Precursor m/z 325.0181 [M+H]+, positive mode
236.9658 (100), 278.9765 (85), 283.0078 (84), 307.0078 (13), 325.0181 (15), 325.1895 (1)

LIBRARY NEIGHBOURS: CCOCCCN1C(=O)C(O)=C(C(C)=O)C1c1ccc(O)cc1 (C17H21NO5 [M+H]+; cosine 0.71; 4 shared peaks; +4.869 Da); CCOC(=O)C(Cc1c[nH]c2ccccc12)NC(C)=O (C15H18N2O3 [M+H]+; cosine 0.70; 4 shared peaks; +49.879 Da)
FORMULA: C13H13BrN2O3
RDBE: 8
SMILES: CCOC(=O)c1[nH]c2ccc(Br)cc2c1NC(C)=O
INSTRUMENT: Orbitrap ID-X
COLLISION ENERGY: 15% (normalized)
